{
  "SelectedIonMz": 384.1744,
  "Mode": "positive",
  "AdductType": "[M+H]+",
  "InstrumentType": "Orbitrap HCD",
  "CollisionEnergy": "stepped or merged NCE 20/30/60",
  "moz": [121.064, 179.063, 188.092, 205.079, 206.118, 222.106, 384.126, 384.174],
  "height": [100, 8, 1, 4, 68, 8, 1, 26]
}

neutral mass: 383.1667
precursor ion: C21H26N3O2S+
fragments: 222.106 C11H16N3S+; 206.118 C12H16NO2+; 205.079 C11H13N2S+; 179.063 C9H11N2S+; 121.064 C8H9O+
diagnostic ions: 121.064 = methoxybenzyl
formula: C21H25N3O2S
rdbe: 11
groups: amide, methoxy, benzene ring, thiophene, pyrazole
smiles: COc1ccc(CCC(=O)NCCn2nc(C)c(-c3cccs3)c2C)cc1
